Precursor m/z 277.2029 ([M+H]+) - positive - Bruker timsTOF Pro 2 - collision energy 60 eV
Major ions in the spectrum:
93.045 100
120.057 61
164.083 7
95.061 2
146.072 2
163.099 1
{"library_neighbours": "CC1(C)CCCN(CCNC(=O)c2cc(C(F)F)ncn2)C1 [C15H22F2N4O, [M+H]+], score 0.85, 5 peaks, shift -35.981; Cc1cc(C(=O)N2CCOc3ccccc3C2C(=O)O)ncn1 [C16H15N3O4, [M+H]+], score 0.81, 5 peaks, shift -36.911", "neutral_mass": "276.1950", "candidate_formulas": "C12H25FN4O2 (-1.9 ppm), C15H24N4O (+2.2 ppm), C14H28O5 (+7.1 ppm), C12H28N4OS (-10.0 ppm); 8 CHNOPSFCl formulas within 10 ppm", "formula": "C15H24N4O", "fragments": "164.083 C8H10N3O+; 120.057 C6H6N3+; 93.045 C5H5N2+", "smiles": "Cc1nccc(C(=O)NCCNC2CCCCCC2)n1"}
